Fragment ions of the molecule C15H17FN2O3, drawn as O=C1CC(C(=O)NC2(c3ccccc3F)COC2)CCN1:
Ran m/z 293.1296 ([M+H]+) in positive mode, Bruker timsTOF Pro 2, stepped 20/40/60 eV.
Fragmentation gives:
# major (over 30%)
125.0713; 293.1302
# moderate (5 to 30%)
103.0543; 109.0453; 123.0606; 150.0719; 151.0557
Collision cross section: 160.9
